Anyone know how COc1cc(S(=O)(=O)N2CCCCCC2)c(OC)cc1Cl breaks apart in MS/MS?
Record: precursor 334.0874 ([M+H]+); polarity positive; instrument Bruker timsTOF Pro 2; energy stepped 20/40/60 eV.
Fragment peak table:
70.0653:21 <C4H8N+>|77.0386:26 <C6H5+>|98.0966:64 <C6H12N+>|108.0573:27|125.9873:20|
171.0215:29 <C8H8ClO2+>|234.9832:27 <C8H8ClO4S+>|334.0879:100 <C14H21ClNO4S+>
CCS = 170.6
